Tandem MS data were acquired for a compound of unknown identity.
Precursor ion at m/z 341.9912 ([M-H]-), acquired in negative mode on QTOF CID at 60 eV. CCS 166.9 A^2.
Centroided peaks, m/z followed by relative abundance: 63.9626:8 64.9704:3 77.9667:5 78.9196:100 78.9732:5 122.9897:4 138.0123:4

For [M-H]- the neutral molecule weighs 341.9912 + 1.0073 = 342.9985.
The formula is C12H14BrN3O2S (-1.6 ppm, RDBE 7).
Subformula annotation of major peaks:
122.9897 C6H3OS-, loss of C6H10BrN3O
78.9732 HNO2S-, loss of C12H12BrN2
78.9196 Br-, loss of C12H13N3O2S; bromide
77.9667 NO2S-, loss of C12H13BrN2
64.9704 HO2S-, loss of C12H12BrN3
63.9626 O2S-, loss of C12H13BrN3
Record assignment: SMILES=Cc1c(Br)cccc1S(=O)(=O)NCc1cnn(C)c1; formula=C12H14BrN3O2S
